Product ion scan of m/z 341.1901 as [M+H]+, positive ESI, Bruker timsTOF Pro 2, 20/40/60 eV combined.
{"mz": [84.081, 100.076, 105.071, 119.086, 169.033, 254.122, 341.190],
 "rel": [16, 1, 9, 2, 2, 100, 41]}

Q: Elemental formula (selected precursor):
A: C17H29N2O3S+
Q: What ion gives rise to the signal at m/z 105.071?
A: C8H9+
Q: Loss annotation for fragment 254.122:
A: C4H9NO
Q: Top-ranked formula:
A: C17H28N2O3S
Q: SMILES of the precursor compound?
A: CCN(CCS(=O)(=O)c1cc(C)ccc1C)CC(=O)NC(C)C
